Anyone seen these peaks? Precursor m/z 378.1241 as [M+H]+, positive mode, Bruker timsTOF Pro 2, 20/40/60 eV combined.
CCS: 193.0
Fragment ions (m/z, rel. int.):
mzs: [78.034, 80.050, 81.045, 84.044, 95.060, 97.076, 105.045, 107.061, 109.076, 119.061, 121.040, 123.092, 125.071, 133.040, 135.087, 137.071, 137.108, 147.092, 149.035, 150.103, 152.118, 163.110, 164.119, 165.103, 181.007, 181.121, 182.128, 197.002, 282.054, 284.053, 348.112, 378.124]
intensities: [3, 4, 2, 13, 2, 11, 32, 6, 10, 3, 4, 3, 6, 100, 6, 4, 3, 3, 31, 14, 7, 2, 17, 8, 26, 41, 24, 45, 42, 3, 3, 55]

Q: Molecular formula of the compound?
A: C16H19N5O4S
Q: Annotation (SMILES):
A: CCn1cc(C2OCCC2NS(=O)(=O)c2ccc3[nH]c(=O)[nH]c3c2)cn1
